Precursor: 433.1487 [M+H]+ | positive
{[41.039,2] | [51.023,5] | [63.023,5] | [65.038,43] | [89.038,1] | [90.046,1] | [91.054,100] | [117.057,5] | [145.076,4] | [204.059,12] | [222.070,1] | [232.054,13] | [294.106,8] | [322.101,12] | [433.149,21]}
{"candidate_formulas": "C24H21FN4OS (-1.4 ppm), C11H27Cl2N10O2P (-4.4 ppm), C18H20N6O7 (+4.8 ppm); 116 CHNOPSFCl formulas within 5 ppm", "formula": "C24H21FN4OS", "fragments": "322.101 C18H16N3OS+; 232.054 C11H10N3OS+; 91.054 C7H7+", "diagnostic_ions": "91.054 = benzyl/tropylium", "groups": "amide, thioether, benzene ring, aryl fluoride", "smiles": "O=C(CSc1nnc(Cc2ccccc2)n1Cc1ccccc1)Nc1ccc(F)cc1", "instrument": "Orbitrap ID-X, MSn scans merged into one pseudo-MS2", "collision_energy": "merged NCE 20/30/40/60"}
